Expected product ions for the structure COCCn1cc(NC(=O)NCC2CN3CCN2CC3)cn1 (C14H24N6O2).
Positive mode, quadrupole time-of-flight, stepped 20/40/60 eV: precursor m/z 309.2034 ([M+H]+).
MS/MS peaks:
<mz_array>309.205 142.135 125.108 168.078 168.114 136.051</mz_array>
<intensity_array>100 82 58 54 15 14</intensity_array>
<label>"C14H25N6O2+" "C7H16N3+" "C7H13N2+" "C7H10N3O2+" "C8H14N3O+" "C6H6N3O+"</label>
Ion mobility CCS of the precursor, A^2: 181.6
